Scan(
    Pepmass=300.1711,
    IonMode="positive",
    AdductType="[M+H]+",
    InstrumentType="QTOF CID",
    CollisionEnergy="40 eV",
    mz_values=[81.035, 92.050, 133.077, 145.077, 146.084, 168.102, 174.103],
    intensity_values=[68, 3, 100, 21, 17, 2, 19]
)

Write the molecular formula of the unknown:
C17H21N3O2
Putative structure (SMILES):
COCCN(Cc1ccco1)Cc1cnc2cc(C)ccn12
